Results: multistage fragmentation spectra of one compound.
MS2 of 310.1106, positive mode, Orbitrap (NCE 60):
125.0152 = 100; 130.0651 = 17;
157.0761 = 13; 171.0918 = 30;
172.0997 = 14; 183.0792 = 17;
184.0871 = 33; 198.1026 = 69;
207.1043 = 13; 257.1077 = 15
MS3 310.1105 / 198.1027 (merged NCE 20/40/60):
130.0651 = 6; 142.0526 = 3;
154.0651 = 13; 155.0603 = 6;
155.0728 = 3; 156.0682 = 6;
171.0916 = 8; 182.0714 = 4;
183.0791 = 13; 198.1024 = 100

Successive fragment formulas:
C18H17ClN3+, minus C6H5Cl gives C12H12N3+
{"adduct": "[M+H]+", "formula": "C18H16ClN3", "smiles": "Cc1cc2n(n1)C(c1ccc(Cl)cc1)Nc1c(C)cccc1-2"}
